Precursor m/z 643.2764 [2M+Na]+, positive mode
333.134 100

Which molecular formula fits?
C17H18N4O2
Instrument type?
Bruker timsTOF Pro 2
Collision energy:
stepped 20/40/60 eV
CCS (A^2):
244.2
